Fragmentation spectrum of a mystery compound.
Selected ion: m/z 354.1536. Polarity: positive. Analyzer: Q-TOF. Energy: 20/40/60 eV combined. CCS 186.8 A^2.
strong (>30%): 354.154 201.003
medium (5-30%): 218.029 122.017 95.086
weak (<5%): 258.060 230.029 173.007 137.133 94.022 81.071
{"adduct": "[M+H]+", "fragments": "218.029 C8H9FNO3S+; 201.003 C8H6FO3S+; 122.017 C7H3FO+", "formula": "C18H24FNO3S", "rdbe": "7", "smiles": "CS(=O)(=O)c1ccc(F)c(C(=O)N2CCCC2C2CCCCC2)c1"}
